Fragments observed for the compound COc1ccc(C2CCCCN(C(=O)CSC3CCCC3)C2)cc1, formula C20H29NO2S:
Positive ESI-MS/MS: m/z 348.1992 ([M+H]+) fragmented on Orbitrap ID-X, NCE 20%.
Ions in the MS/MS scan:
m/z 348.198,1000|280.137,599|240.141,50|206.154,344|189.127,56|172.079,110|121.065,184|81.070,23.
